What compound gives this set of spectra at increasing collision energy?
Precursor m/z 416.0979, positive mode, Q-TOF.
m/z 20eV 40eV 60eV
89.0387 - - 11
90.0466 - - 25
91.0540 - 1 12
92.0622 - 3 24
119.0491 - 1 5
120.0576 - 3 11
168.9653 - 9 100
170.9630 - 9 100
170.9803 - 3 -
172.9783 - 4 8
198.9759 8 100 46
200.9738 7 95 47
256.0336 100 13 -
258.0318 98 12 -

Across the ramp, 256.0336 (C11H15BrNO+) is the base peak at the low end and 168.9653 (C7H6Br+) at the high end.
ADDUCT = [M+H]+
FORMULA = C20H22BrN3O2
NAME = [(5-bromo-2-methoxyphenyl)methyl](methyl){1-[5-(4-methylphenyl)-1,3,4-oxadiazol-2-yl]ethyl}amine
SMILES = COc1ccc(Br)cc1CN(C)C(C)c1nnc(-c2ccc(C)cc2)o1
